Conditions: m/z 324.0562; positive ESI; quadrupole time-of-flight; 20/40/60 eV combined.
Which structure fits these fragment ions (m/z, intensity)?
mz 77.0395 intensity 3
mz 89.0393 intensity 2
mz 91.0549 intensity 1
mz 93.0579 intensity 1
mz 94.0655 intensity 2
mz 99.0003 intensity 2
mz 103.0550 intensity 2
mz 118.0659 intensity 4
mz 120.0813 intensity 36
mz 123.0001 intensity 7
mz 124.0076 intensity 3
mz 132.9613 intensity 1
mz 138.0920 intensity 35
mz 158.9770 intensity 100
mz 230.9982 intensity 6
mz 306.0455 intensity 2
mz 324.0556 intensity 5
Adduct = [M+H]+
Formula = C16H15Cl2NO2
Smiles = O=C(Cc1c(Cl)cccc1Cl)N(CCO)c1ccccc1
